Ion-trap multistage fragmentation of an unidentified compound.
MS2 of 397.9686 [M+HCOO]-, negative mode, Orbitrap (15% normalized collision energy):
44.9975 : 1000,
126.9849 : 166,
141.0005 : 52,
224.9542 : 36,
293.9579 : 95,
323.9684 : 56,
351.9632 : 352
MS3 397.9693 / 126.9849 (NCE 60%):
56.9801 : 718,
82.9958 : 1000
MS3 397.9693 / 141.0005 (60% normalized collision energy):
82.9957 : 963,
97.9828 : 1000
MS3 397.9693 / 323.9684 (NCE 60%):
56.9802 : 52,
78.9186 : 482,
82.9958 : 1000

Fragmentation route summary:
C15H13BrNO5S-, minus C10H10BrNO3 gives C5H3O2S-
C15H13BrNO5S-, minus C9H8BrNO3 gives C6H5O2S-
C15H13BrNO5S-, minus C2H2O3 gives C13H11BrNO2S-
Formula: C14H12BrNO3S. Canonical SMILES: Brc1ccc(CNC(=O)COC(=O)c2ccsc2)cc1.
